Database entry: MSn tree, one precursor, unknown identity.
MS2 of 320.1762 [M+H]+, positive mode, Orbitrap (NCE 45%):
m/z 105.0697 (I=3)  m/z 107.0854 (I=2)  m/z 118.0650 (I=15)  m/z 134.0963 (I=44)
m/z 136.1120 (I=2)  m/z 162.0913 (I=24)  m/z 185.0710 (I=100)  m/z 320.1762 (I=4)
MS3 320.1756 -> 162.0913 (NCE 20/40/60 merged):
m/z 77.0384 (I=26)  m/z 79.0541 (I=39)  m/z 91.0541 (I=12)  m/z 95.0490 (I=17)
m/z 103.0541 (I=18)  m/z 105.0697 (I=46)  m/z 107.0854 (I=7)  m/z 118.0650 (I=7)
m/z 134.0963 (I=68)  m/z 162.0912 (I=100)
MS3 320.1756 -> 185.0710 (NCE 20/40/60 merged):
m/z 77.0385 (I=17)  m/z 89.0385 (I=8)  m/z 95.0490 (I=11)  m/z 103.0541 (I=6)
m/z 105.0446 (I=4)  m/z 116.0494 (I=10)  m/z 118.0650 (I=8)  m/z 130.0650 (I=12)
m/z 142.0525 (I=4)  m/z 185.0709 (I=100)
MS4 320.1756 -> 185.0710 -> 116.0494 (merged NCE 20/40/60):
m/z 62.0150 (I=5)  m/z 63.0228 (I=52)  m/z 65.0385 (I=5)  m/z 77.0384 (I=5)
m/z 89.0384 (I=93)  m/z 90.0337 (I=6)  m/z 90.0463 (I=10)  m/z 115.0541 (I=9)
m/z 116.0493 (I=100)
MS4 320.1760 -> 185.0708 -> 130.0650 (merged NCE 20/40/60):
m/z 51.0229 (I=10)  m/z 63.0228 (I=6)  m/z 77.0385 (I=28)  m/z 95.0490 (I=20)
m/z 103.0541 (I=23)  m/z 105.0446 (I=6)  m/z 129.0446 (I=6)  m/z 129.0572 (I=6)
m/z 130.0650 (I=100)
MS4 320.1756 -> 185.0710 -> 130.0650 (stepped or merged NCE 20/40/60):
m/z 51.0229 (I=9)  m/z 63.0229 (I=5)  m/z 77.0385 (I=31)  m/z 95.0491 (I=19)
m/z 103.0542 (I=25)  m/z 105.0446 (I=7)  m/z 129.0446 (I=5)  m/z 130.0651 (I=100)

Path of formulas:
C20H22N3O+ -(C10H10N2)-> C10H12NO+
C20H22N3O+ -(C9H13N)-> C11H9N2O+ -(C3H3NO)-> C8H6N+
C20H22N3O+ -(C9H13N)-> C11H9N2O+ -(C2HNO)-> C9H8N+
C20H22N3O+ -(C9H13N)-> C11H9N2O+ -(C2HNO)-> C9H8N+
FORMULA	C20H21N3O
SMILES	Cc1ccc(N(C)C(=O)c2cnn(-c3ccccc3)c2C)c(C)c1
NAME	N-(2,4-dimethylphenyl)-N,5-dimethyl-1-phenyl-1H-pyrazole-4-carboxamide
